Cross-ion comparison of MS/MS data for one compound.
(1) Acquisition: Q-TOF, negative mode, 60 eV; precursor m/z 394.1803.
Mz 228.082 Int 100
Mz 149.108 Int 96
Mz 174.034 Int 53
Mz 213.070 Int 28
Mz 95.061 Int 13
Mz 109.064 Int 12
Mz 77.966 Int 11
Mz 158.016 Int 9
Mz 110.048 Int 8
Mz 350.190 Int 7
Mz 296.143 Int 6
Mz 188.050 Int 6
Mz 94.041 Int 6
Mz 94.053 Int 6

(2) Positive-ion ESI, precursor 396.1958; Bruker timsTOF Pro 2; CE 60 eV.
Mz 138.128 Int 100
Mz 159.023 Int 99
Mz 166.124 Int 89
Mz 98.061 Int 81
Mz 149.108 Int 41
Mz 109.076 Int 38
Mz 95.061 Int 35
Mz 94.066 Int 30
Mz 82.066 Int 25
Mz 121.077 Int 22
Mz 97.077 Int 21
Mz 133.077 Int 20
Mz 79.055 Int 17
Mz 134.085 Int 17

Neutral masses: 395.1876 from 394.1803 as [M-H]-; 395.1885 from 396.1958 as [M+H]+.
Question: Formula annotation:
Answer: C19H29N3O4S
Question: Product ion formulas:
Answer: from the [M-H]- precursor, 213.070 C9H13N2O2S-, 174.034 C5H8N3O2S-, 149.108 C9H13N2-, 109.064 C7H9O-, 95.061 C5H7N2-
Question: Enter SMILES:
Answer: CCc1nc(S(=O)(=O)N2CC(C(=O)O)C(C3CCCC3)C2)cn1CC1CC1
